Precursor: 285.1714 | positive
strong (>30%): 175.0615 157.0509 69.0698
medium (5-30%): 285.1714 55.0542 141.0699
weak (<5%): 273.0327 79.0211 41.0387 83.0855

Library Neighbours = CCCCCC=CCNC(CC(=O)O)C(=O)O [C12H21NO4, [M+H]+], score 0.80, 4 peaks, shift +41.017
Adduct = [M+H]+
Formula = C16H20N4O
Smiles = N#Cc1ncc2cc(CO)n(CCC3CCCCC3)c2n1
Instrument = Orbitrap ID-X
Collision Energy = NCE 45%
